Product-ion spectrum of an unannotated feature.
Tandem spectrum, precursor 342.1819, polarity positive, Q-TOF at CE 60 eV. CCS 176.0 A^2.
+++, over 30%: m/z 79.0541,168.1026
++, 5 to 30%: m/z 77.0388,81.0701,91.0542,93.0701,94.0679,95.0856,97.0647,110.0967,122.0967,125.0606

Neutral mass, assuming [M+H]+: 342.1819 - 1.0073 = 341.1746 Da.
At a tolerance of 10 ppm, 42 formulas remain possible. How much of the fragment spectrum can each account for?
C12H23N9OS 0.0 ppm, 98%
C16H24FN3O4 -1.4 ppm, 98%
C19H23N3O3 +2.0 ppm, 98%
C17H28NO4P -2.8 ppm, 98%
C18H28ClNO3 -3.4 ppm, 98%
Equal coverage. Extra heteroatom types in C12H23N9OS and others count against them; C19H23N3O3 stands (+2.0 ppm, RDBE 10).
Assign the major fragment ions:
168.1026 C9H14NO2+, loss of C10H10N2O
122.0967 C8H12N+, loss of C11H12N2O3
110.0967 C7H12N+, loss of C12H12N2O3
97.0647 C6H9O+, loss of C13H15N3O2
95.0856 C7H11+, loss of C12H13N3O3
93.0701 C7H9+, loss of C12H15N3O3
81.0701 C6H9+, loss of C13H15N3O3
79.0541 C6H7+, loss of C13H17N3O3
77.0388 C6H5+, loss of C13H19N3O3; phenyl
Assign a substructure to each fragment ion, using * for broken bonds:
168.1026 *CN1CC2CCCC2(C(=O)O)C1
122.0967 *CN1CC2CCCC2(*)C1
110.0967 *N1CC2CCCC2(*)C1
93.0701 *Cc1ccccc1
The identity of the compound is O=C(O)C12CCCC1CN(Cc1nc(CCc3ccccc3)no1)C2, formula C19H23N3O3.
